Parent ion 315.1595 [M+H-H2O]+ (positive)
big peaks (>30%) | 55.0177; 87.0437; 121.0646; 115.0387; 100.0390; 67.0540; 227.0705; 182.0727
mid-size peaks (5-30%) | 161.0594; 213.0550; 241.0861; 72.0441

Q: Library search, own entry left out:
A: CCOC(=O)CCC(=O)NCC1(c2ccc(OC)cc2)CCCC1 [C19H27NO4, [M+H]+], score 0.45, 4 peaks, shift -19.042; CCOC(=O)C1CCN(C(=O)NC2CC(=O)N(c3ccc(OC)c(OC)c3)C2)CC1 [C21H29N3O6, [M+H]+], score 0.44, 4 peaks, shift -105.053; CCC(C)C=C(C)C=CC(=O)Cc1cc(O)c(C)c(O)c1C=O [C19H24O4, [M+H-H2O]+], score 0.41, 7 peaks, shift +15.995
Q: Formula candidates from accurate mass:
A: C19H24O5 (+1.2 ppm), C16H25FO6 (-2.2 ppm), C20H20N4O (-2.8 ppm), C14H25ClF4N2 (-4.4 ppm); 22 CHNOPSFCl formulas within 5 ppm
Q: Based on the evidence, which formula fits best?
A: C19H24O5
Q: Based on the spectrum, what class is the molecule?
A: Benzenoids > Benzene and substituted derivatives > Diphenylethers
Q: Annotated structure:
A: Cc1cc(O)cc(Oc2cc(C)c(CC(O)C(C)(C)O)c(O)c2)c1
Q: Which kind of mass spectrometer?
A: Orbitrap ID-X
Q: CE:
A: NCE 60%
